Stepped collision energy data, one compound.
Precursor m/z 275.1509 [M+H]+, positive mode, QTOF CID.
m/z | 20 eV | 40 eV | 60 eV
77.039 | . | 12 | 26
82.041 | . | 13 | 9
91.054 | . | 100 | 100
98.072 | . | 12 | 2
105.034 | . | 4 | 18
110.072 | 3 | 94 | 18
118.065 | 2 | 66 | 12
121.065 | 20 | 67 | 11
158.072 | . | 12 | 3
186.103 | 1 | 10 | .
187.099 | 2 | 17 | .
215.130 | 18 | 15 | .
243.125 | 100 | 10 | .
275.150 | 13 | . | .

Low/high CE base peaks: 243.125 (C13H15N4O+) / 91.054 (C7H7+).
Q: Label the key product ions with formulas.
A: 243.125 C13H15N4O+; 215.130 C12H15N4+; 187.099 C10H11N4+; 121.065 C8H9O+; 118.065 C8H8N+; 110.072 C5H8N3+; 105.034 C7H5O+; 98.072 C4H8N3+
Q: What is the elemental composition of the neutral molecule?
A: C14H18N4O2
Q: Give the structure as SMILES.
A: CCn1cnnc1CNC(=O)C(OC)c1ccccc1
